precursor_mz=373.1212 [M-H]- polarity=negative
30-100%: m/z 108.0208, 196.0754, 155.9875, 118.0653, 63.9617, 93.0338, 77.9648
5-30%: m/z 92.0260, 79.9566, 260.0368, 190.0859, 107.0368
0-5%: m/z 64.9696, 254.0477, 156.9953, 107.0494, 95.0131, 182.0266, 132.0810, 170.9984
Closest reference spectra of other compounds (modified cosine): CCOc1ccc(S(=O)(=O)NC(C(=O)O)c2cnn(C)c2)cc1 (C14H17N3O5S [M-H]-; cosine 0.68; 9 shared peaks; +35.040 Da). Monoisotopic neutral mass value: 374.1300. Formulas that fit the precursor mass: C12H16F6N6O (-1.3 ppm), C19H22N2O4S (-4.1 ppm), C13H20FN6O4P (+4.6 ppm); 56 CHNOPSFCl formulas within 5 ppm. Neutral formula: C19H22N2O4S. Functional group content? amide; sulfonamide; benzene ring. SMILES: CC(NS(=O)(=O)c1ccc(OCC(=O)NC2CC2)cc1)c1ccccc1. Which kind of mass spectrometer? Orbitrap ID-X. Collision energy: NCE 60.
